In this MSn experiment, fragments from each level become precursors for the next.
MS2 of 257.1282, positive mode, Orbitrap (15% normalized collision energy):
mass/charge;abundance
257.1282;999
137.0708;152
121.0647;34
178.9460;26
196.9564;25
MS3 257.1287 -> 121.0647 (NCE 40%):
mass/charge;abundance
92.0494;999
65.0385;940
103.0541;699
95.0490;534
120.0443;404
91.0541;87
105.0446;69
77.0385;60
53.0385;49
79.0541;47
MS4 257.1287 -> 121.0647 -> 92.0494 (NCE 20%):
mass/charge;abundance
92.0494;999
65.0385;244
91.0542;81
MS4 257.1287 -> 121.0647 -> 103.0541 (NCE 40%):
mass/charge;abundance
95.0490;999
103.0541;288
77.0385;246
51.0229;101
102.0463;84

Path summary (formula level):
C15H17N2O2+ -(C7H8N2O)-> C8H9O+ -(H2O)-> C8H7+
{"adduct": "[M+H]+", "formula": "C15H16N2O2", "smiles": "O=C(Cc1cccnc1)NC(CO)c1ccccc1"}
